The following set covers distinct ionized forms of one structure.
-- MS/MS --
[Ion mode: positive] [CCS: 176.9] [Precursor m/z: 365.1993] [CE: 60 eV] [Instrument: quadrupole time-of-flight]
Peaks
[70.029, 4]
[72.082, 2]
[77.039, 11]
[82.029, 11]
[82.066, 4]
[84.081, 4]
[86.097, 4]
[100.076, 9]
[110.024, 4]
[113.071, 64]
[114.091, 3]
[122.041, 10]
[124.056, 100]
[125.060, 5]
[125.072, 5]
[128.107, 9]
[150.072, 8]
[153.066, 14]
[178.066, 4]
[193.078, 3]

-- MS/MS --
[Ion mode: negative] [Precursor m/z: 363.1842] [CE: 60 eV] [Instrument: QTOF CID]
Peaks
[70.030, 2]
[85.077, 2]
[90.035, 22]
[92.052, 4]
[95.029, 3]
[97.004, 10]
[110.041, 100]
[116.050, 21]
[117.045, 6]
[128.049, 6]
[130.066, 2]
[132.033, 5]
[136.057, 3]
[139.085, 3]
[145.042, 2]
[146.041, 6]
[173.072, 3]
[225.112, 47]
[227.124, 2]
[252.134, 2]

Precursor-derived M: 364.1920 from 365.1993 as [M+H]+; 364.1915 from 363.1842 as [M-H]-.
Give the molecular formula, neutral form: C18H25FN4O3
List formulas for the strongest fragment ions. from the [M+H]+ precursor, 128.107 C7H14NO+, 124.056 C7H7FN+, 122.041 C7H5FN+, 113.071 C5H9N2O+, 77.039 C6H5+
Any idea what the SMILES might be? O=C(NCCN1CCCOCC1)NC1CCN(c2ccccc2F)C1=O
